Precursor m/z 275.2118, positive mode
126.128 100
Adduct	[M+H]+
Formula	C17H26N2O
Fragments	126.128 C8H16N+
Rdbe	6
Name	Ropivacaine
Smiles	CCCN1CCCCC1C(=O)Nc1c(C)cccc1C
Instrument	Orbitrap ID-X
Collision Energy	30% (normalized)
